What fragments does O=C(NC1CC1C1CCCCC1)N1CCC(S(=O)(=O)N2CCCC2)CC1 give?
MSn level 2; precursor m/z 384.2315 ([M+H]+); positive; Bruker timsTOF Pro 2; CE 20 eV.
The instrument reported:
(72.082, 2) [C4H10N+]
(84.082, 3) [C5H10N+]
(98.061, 100) [C5H8NO+]
(110.061, 3) [C6H8NO+]
(148.043, 15) [C5H10NO2S+]
(166.123, 4) [C10H16NO+]
(181.134, 9) [C10H17N2O+]
(245.096, 55)
(249.197, 8) [C15H25N2O+]
(262.123, 2)
(274.123, 10)
(384.232, 70) [C19H34N3O3S+]
Collision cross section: 195.7
